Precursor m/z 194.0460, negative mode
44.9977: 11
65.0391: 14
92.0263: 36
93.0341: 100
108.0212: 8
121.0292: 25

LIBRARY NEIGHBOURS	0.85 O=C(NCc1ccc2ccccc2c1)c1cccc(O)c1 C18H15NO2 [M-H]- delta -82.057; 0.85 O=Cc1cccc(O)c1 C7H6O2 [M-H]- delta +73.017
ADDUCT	[M-H]-
FORMULA	C9H9NO4
FRAGMENTS	121.0292 C7H5O2-, 93.0341 C6H5O-, 92.0263 C6H4O-, 65.0391 C5H5-, 44.9977 CHO2-
GROUPS	carboxylic acid, amide, phenol, benzene ring
SMILES	O=C(NCC(=O)O)c1cccc(O)c1
NAME	3-hydroxyhippuric acid
INSTRUMENT	Orbitrap ID-X
COLLISION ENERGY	60% (normalized)
